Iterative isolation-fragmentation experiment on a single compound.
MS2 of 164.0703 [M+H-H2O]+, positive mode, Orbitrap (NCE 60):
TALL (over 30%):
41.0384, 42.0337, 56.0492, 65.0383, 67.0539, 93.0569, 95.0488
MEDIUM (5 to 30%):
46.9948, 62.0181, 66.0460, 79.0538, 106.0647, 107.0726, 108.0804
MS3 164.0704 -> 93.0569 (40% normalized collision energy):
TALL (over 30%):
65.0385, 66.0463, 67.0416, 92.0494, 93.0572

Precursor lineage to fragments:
C9H10NO2+ -(C3H3O2)-> C6H7N+
formula: C9H11NO3
smiles: CC1CCc2onc(C(=O)O)c2C1
